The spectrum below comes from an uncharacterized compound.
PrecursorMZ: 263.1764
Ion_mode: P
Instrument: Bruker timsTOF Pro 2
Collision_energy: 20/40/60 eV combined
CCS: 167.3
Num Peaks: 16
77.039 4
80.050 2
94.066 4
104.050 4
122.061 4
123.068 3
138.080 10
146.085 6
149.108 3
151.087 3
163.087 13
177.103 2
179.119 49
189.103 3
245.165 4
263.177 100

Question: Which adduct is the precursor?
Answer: [M+H]+
Question: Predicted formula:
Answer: C15H22N2O2
Question: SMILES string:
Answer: Cc1cc(CO)cc(N2CC(C)OC(C3CC3)C2)n1
